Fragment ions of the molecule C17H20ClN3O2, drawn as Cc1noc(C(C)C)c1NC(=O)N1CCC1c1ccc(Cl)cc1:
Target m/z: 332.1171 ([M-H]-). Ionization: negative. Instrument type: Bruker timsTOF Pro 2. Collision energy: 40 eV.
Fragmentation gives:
Large [> 30 %]: 111.001 [C6H4Cl-]; 123.057 [C6H7N2O-]; 124.029; 125.072 [C6H9N2O-]; 166.073
Medium [5–30 %]: 96.033; 126.057; 138.080; 153.067 [C7H9N2O2-]
Small [≤ 5 %]: 98.061; 138.077; 150.106
